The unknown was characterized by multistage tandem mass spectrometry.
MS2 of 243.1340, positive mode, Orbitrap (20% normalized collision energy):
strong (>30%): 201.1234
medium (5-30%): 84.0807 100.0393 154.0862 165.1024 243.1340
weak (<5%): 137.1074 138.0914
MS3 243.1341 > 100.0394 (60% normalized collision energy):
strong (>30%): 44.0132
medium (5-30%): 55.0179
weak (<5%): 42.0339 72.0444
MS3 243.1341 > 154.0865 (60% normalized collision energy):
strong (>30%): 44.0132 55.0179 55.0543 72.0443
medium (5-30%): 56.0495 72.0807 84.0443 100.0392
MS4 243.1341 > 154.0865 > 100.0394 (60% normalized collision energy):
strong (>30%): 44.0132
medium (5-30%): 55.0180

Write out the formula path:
C11H19N2O4+ -(C7H13NO2)-> C4H6NO2+
C11H19N2O4+ -(C3H7NO2)-> C8H12NO2+ -(C4H6)-> C4H6NO2+
ADDUCT: [M+H]+
FORMULA: C11H18N2O4
CLASS: Carboxylic acid derivatives
SMILES: CC(=O)N(O)CCCCCN1C(=O)CCC1=O
NAME: UNII-73HDP58ZFK
